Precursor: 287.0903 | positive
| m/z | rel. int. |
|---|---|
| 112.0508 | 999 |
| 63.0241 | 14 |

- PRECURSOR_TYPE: [M+H]+
- Suggest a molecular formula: C9H11FN6O4
- Identify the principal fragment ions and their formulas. 112.0508 C4H6N3O+
- What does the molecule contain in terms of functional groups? alcohol, pyrimidine
- Structure, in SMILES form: [N-]=[N+]=NC1(CO)OC(n2ccc(N)nc2=O)C(F)C1O
- Compound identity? Azvudine
- Instrument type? Orbitrap ID-X
- Collision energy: NCE 20%
